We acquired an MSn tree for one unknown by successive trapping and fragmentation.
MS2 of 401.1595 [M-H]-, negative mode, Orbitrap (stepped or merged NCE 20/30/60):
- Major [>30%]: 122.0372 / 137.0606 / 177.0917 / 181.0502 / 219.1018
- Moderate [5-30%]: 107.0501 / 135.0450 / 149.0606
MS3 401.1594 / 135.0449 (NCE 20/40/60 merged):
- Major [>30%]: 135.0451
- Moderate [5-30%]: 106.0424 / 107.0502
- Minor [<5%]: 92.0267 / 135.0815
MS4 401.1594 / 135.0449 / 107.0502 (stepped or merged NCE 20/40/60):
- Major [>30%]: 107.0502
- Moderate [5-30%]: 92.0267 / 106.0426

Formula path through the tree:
C22H25O7-, minus C14H18O5 gives C8H7O2-, minus CO gives C7H7O-
{"formula": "C22H26O7", "class": "Organoheterocyclic compounds > Azaphilones", "smiles": "CCCC1=CC2=C(CO1)C(=O)C(C)(O)C(OC(=O)c1c(C)cc(OC)cc1O)C2"}
